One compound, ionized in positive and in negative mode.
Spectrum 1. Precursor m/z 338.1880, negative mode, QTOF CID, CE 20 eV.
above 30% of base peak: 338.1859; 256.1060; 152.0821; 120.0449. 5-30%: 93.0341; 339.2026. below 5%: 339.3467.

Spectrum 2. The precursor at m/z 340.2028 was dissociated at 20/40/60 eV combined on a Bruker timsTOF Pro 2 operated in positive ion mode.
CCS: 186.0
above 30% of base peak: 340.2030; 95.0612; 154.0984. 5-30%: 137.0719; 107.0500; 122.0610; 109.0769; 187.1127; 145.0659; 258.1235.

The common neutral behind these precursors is 339.1953 from 338.1880 as [M-H]-; 339.1955 from 340.2028 as [M+H]+.
{"formula": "C20H25N3O2", "fragments": "from the [M+H]+ precursor, 154.0984 C7H12N3O+; 137.0719 C7H9N2O+; 122.0610 C7H8NO+; 107.0500 C7H7O+; 95.0612 C5H7N2+", "smiles": "Cn1cncc1CCC(=O)NC1CC2(CCCC2)Oc2ccccc21"}
